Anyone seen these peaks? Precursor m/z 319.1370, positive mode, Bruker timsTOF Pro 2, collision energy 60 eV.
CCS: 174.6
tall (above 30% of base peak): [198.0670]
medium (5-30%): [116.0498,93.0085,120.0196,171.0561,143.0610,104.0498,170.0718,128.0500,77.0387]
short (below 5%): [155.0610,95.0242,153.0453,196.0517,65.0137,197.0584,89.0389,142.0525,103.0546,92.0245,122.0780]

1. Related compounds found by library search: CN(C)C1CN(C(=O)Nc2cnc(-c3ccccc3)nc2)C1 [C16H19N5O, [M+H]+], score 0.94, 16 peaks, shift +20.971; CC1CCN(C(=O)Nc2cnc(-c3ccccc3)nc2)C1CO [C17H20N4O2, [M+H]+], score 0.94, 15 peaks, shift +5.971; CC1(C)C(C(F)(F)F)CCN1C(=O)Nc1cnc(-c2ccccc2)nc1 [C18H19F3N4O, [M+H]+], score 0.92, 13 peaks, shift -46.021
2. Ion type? [M+H]+
3. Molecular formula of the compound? C16H16F2N4O
4. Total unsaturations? 10
5. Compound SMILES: O=C(Nc1cnc(-c2ccccc2)nc1)N1CCCC1C(F)F
